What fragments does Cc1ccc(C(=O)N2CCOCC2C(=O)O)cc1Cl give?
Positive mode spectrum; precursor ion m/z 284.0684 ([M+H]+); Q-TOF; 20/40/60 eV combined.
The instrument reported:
strong (>30%): 125.016 153.011
medium (5-30%): 89.039 99.000
weak (<5%): 86.060
Ion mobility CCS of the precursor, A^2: 162.1
